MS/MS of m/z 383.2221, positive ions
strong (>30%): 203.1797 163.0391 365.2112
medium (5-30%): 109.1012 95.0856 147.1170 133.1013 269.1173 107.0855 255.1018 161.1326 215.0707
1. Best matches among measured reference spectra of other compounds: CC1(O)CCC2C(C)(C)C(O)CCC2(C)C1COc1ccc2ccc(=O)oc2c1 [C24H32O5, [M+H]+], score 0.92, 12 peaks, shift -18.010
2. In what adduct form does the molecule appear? [M+H]+
3. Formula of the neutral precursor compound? C24H30O4
4. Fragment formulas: 365.2112 C24H29O3+, 203.1797 C15H23+, 163.0391 C9H7O3+, 109.1012 C8H13+, 95.0856 C7H11+
5. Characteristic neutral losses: H2O (water) to 365.2112
6. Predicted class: Phenylpropanoids and polyketides > Coumarins and derivatives
7. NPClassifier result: Shikimates and Phenylpropanoids; Coumarins; Simple coumarins
8. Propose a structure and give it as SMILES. C=C1CCC2C(C)(C)C(O)CCC2(C)C1COc1ccc2ccc(=O)oc2c1
9. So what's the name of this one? Gummosin
10. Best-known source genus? Ferula
11. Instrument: Orbitrap ID-X
12. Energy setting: NCE 15%
